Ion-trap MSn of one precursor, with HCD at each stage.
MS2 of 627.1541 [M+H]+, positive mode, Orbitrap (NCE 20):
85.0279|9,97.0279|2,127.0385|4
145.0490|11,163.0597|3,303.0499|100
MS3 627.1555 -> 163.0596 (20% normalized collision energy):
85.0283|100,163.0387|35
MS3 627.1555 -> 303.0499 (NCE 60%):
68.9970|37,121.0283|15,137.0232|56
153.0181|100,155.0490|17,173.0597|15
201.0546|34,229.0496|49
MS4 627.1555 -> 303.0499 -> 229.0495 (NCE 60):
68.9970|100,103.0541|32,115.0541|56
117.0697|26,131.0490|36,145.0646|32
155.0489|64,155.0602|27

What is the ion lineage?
C27H31O17+ -(C21H20O12)-> C6H11O5+
C27H31O17+ -(C12H20O10)-> C15H11O7+
Question: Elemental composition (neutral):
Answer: C27H30O17
Question: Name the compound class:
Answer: Phenylpropanoids and polyketides / Flavonoids
Question: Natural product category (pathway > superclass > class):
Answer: Shikimates and Phenylpropanoids; Flavonoids
Question: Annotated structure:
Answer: O=c1c(OC2OC(COC3OC(CO)C(O)C(O)C3O)C(O)C(O)C2O)c(-c2ccc(O)c(O)c2)oc2cc(O)cc(O)c12
Question: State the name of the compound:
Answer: Quercetin 3-gentiobioside
Question: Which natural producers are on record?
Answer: Vicia faba, Vachellia tortilis, Arnica viscosa, Arnica venosa and 18 more
